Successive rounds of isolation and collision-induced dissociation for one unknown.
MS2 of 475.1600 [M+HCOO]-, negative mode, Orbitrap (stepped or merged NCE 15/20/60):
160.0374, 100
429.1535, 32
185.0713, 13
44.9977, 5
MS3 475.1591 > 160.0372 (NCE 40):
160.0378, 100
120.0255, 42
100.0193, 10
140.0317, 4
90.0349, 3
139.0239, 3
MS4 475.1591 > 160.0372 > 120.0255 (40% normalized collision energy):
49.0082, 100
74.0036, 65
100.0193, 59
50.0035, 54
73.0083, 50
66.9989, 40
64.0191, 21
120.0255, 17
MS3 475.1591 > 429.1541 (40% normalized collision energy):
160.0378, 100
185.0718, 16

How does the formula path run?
C23H22F3N4O4- -(C16H17N3O4)-> C7H5F3N- -(F2H2)-> C7H3FN-
C23H22F3N4O4- -(CH2O2)-> C22H20F3N4O2-
{"formula": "C22H21F3N4O2", "smiles": "Cc1ccc(-c2ccc(=O)n(CCCNC(=O)Nc3cccc(C(F)(F)F)c3)n2)cc1"}
